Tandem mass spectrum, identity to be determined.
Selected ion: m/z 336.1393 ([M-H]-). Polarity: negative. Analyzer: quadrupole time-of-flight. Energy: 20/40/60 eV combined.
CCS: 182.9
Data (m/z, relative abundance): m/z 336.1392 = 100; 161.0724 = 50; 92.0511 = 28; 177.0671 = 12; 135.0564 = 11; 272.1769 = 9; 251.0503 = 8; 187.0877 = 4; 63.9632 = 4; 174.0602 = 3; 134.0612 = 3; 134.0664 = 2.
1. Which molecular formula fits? C16H23N3O3S
2. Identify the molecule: N-[1,1-dioxo-4-(piperidin-1-yl)-1lambda6-thiolan-3-yl]-6-methylpyridine-3-carboxamide
3. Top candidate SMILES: Cc1ccc(C(=O)NC2CS(=O)(=O)CC2N2CCCCC2)cn1
